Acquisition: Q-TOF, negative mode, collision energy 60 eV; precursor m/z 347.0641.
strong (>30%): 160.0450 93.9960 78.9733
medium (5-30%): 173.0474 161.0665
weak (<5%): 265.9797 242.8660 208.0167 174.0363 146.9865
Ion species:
[M-H]-
Assigned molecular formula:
C14H18ClFN2O3S
Which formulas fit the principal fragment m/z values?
93.9960 CH4NO2S-; 78.9733 HNO2S-
Canonical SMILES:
CS(=O)(=O)NC1CCCC1CNC(=O)c1ccc(F)cc1Cl
State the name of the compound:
2-chloro-4-fluoro-N-[(2-methanesulfonamidocyclopentyl)methyl]benzamide
